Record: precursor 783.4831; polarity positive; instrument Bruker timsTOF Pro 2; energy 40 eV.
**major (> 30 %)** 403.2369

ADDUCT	[2M+Na]+
NEUTRAL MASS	380.2464
FORMULA	C24H32N2O2
